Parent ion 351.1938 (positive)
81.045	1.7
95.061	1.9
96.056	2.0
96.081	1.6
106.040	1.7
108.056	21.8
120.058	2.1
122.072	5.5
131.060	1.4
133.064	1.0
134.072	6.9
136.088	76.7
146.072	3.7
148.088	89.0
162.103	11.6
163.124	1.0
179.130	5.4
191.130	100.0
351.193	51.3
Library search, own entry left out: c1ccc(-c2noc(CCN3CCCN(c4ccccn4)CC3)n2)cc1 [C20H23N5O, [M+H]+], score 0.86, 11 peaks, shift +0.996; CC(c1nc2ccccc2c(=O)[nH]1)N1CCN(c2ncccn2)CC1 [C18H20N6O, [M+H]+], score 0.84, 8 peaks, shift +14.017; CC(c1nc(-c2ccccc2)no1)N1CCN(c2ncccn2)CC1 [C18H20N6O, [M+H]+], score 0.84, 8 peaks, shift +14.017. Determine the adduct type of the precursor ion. [M+H]+. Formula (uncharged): C19H22N6O. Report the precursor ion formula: C19H23N6O+. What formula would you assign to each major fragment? 191.130 C10H15N4+, 162.103 C9H12N3+, 148.088 C8H10N3+, 136.088 C7H10N3+, 108.056 C5H6N3+. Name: 1-[2-(3-phenyl-1,2,4-oxadiazol-5-yl)ethyl]-4-(pyridazin-3-yl)-1,4-diazepane. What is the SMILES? c1ccc(-c2noc(CCN3CCCN(c4cccnn4)CC3)n2)cc1. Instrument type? Bruker timsTOF Pro 2. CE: 20/40/60 eV combined. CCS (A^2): 255.8.
